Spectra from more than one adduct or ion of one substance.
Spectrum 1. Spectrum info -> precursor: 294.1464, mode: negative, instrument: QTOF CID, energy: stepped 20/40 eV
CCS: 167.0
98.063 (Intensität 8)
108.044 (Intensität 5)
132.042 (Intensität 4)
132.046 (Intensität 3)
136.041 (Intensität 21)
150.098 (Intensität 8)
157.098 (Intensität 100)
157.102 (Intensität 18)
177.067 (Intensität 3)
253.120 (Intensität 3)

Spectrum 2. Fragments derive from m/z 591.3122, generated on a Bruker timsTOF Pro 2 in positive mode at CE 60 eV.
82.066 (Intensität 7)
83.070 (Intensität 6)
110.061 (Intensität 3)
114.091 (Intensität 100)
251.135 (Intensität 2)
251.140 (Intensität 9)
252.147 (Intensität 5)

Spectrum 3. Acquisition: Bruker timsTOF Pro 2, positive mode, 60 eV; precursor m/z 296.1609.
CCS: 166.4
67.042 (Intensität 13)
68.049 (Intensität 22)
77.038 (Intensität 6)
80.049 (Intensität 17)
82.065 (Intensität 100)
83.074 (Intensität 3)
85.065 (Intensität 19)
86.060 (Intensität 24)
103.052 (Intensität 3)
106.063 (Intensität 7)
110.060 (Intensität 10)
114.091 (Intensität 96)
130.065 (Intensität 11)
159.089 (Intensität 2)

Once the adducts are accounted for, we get 295.1537 from 294.1464 as [M-H]-; 295.1525 from 591.3122 as [2M+H]+; 295.1536 from 296.1609 as [M+H]+.
- Proposed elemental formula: C14H21N3O4
- Assign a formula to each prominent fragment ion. from the [M-H]- precursor, 253.120 C12H17N2O4-, 157.098 C7H13N2O2-, 136.041 C7H6NO2-, 108.044 C6H6NO-, 98.063 C5H8NO-
- Annotation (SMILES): COCC1(C(N)=O)CCCN1C(=O)Cc1c(C)noc1C
